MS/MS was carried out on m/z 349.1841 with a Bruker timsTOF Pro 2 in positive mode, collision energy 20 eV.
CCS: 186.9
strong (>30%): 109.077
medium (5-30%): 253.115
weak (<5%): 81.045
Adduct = [M+H]+
Candidate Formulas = C18H22F2N4O (+1.9 ppm), C12H24F4N4O3 (-4.7 ppm), C12H25ClN8O2 (-6.0 ppm), C13H25FN6O2S (+7.0 ppm), C20H25FO4 (+9.0 ppm); 45 CHNOPSFCl formulas within 10 ppm
Formula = C18H22F2N4O
Smiles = CCn1cc(CNC2CCCN(Cc3ccc(F)cc3F)C2=O)cn1
Name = 1-[(2,4-difluorophenyl)methyl]-3-{[(1-ethyl-1H-pyrazol-4-yl)methyl]amino}piperidin-2-one
